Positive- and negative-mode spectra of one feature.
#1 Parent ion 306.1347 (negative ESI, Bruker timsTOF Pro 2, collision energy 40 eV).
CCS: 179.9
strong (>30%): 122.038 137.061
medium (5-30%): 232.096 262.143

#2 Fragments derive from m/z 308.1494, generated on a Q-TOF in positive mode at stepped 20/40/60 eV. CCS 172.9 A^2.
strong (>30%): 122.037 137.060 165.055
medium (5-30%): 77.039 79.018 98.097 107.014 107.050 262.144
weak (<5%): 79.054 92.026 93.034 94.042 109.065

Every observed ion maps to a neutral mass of 307.1420 from 306.1347 as [M-H]-; 307.1421 from 308.1494 as [M+H]+.
1. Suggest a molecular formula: C16H21NO5
2. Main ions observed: from the [M-H]- precursor, 262.143 C15H20NO3-; 137.061 C8H9O2-; 122.038 C7H6O2-
3. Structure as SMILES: COc1cc(OC)cc(C(=O)NC2(C(=O)O)CCCCC2)c1
